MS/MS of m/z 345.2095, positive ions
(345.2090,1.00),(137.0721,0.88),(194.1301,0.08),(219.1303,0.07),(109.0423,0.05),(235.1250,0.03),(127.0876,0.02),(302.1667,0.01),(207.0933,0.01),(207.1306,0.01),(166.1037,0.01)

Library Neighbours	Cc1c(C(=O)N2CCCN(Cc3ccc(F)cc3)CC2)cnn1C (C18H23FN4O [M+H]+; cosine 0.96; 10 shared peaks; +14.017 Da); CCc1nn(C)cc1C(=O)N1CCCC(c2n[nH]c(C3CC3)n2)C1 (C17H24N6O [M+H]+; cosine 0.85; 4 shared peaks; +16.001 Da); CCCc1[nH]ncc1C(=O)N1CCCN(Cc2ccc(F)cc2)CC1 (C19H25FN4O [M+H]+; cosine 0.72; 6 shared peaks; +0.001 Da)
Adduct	[M+H]+
Candidate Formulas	C19H25FN4O (+2.9 ppm), C14H31F2N2O3P (-5.3 ppm), C15H31ClF2N2O2 (-5.8 ppm), C22H24N4 (+6.2 ppm), C12H22F2N10 (+7.3 ppm); 30 CHNOPSFCl formulas within 10 ppm
Formula	C19H25FN4O
Fragments	219.1303 C13H16FN2+; 194.1301 C10H16N3O+; 137.0721 C7H9N2O+
Smiles	CCn1ncc(C(=O)N2CCCN(Cc3ccc(F)cc3)CC2)c1C
Instrument	Bruker timsTOF Pro 2
Collision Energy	20 eV
Ccs	182.3
